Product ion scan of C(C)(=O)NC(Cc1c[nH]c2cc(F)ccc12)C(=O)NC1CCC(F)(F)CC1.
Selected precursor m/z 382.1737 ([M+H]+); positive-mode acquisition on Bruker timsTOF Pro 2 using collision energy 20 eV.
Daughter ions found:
mz,intensity,formula
116.0878,3,C6H11FN+
136.0941,20,C6H12F2N+
177.0832,15,C7H11F2N2O+
205.0777,28,C11H10FN2O+
219.0932,96,C12H12FN2O+
229.0778,7,C10H11F2N2O2+
247.0880,100,C13H12FN2O2+
323.1367,5,C17H18F3N2O+
340.1631,5,C17H21F3N3O+
382.1743,8,C19H23F3N3O2+
Ion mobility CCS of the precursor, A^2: 186.5
